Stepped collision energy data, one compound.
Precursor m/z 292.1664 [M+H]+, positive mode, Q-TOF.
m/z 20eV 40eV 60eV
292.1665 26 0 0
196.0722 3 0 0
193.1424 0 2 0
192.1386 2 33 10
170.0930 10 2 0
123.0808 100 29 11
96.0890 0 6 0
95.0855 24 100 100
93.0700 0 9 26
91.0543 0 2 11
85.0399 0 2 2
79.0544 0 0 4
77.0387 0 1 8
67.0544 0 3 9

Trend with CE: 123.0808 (C8H11O+) dominant early, 95.0855 (C7H11+) dominant late.
1. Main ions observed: 192.1386 C12H18NO+, 123.0808 C8H11O+, 95.0855 C7H11+, 93.0700 C7H9+, 91.0543 C7H7+
2. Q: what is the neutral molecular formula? C15H21N3O3
3. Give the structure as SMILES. CC(C(=O)NC1COCC1Oc1cn[nH]c1)=C1CCCC1
